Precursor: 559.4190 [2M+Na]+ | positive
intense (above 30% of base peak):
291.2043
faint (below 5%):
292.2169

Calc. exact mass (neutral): 268.2151. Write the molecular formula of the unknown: C15H28N2O2. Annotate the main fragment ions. 291.2043 C15H28N2NaO2+. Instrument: Bruker timsTOF Pro 2. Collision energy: 20/40/60 eV combined. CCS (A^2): 260.5.
